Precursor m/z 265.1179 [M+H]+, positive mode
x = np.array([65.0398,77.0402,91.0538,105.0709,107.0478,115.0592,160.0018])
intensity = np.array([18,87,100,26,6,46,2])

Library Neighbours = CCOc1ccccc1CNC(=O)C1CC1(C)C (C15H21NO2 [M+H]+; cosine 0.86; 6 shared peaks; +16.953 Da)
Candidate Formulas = C13H16N2O4 (-1.5 ppm), C7H17N6O3P (+2.5 ppm), C12H19F2O2P (+5.9 ppm), C11H15F3N2O2 (+7.8 ppm); 18 CHNOPSFCl formulas within 10 ppm
Formula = C13H16N2O4
Fragments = 105.0709 C8H9+, 91.0538 C7H7+, 77.0402 C6H5+
Smiles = c1ccc(C)c(OCCn2nc(COC)oc2=O)c1
Instrument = Bruker timsTOF Pro 2
Collision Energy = 60 eV
Ccs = 159.5
